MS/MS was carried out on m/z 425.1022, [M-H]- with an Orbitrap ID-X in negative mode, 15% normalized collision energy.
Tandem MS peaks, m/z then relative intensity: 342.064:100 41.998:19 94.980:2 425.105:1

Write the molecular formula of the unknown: C21H19ClN4O4
In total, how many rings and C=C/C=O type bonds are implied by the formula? 14
Classification: Quinoline carboxamides
Identified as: Lenvatinib
Proposed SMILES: COc1cc2nccc(Oc3ccc(NC(=O)NC4CC4)c(Cl)c3)c2cc1C(N)=O
